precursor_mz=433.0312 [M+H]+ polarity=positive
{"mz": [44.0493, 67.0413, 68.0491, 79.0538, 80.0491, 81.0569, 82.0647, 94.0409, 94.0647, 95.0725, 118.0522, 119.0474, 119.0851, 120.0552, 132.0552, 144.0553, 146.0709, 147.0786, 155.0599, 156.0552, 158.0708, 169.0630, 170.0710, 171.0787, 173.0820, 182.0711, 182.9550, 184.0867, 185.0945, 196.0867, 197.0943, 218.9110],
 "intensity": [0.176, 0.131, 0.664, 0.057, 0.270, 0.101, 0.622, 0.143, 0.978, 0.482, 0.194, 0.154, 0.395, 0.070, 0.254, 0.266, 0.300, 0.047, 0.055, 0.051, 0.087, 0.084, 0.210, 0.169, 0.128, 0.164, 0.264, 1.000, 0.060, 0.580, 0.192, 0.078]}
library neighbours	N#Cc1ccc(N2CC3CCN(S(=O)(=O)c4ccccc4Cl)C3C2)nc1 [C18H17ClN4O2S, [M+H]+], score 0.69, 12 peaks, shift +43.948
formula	C18H17BrN4O2S
smiles	N#Cc1ccc(N2CC3CN(S(=O)(=O)c4ccccc4Br)CC3C2)nc1
instrument	Orbitrap ID-X
collision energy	60% (normalized)
